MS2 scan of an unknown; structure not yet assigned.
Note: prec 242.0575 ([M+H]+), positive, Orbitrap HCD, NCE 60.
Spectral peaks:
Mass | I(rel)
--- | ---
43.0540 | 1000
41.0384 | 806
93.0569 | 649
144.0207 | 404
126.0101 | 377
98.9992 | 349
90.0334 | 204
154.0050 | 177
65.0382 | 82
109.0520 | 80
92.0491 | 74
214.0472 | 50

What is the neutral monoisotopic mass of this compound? 241.0506
Which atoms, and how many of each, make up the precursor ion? C11H13ClNO3+
Formula: C11H12ClNO3
How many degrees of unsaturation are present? 6
Groups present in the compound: carboxylic acid; amide; benzene ring; aryl chloride
Can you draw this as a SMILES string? CC(C)C(=O)Nc1ccc(Cl)c(C(=O)O)c1
